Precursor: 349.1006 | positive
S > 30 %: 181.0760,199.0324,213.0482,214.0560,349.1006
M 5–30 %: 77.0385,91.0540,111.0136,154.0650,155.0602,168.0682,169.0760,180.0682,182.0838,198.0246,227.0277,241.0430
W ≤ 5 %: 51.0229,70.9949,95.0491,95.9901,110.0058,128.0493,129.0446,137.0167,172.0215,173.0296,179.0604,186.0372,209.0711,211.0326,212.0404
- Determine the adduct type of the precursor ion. [M+H]+
- Composition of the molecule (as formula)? C20H16N2O2S
- Suggested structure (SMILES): Cc1ccc(OC(=O)c2cc3c(C)nn(-c4ccccc4)c3s2)cc1
- Substance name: 4-methylphenyl 3-methyl-1-phenyl-1H-thieno[2,3-c]pyrazole-5-carboxylate
- Instrument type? Orbitrap ID-X, MSn scans merged into one pseudo-MS2
- Which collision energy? merged NCE 20/40/45/60
